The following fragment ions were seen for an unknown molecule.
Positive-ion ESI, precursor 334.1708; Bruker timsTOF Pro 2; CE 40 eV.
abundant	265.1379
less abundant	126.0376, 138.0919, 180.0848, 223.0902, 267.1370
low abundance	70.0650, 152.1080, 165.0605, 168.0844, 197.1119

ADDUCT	[M+H]+
FORMULA	C16H23N5OS
GROUPS	amide, piperidine, thiazole
SMILES	Cc1nc(C2CCCN(C(=O)CCCn3cncn3)C2)sc1C
